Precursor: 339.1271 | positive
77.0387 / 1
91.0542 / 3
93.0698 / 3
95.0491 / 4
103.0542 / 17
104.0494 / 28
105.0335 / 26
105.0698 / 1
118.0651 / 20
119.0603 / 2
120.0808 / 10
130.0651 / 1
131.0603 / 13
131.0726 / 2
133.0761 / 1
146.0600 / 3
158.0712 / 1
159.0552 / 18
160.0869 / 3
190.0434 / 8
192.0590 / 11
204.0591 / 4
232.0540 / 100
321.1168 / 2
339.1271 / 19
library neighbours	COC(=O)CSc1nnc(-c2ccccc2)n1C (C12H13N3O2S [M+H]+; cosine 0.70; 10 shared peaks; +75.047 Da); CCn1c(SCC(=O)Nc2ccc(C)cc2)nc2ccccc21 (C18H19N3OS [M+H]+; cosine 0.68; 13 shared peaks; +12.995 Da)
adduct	[M+H]+
formula	C18H18N4OS
smiles	Cc1ccc(NC(=O)CSc2nnc(-c3ccccc3)n2C)cc1
instrument	Orbitrap ID-X
collision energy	stepped or merged NCE 20/30/60
